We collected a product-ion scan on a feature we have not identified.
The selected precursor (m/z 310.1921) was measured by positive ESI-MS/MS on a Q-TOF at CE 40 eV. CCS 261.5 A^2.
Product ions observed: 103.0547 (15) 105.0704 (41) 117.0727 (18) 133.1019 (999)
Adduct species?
[M+H]+
Calc. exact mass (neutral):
309.1841
Precursor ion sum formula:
C19H24N3O+
Which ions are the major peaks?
133.1019 C10H13+; 105.0704 C8H9+
What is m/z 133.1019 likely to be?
C10H13+
The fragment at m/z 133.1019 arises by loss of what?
C9H11N3O
Which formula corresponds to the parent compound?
C19H23N3O
double_bond_equivalents:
10
Predicted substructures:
nitrile; benzene ring
Connectivity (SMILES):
c1(C)cc(C)cc(C)c1Cn1nc(CC)c(CC)c(C#N)c1=O
